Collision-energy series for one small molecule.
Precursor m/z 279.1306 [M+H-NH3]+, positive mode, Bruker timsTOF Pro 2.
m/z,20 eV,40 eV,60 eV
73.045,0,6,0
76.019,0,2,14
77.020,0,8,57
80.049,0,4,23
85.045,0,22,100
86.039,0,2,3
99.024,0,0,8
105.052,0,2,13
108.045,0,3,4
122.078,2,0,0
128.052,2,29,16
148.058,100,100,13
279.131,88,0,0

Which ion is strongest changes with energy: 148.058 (C6H8F2NO+) at the low end, 85.045 (C5H6F+) at the high end.
Anyone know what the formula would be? C15H19F2N3O
Report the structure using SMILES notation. NC1c2ccccc2CC1NC(=O)N1CCC(F)(F)CC1
Compound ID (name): N-[(1R,2R)-1-amino-2,3-dihydro-1H-inden-2-yl]-4,4-difluoropiperidine-1-carboxamide
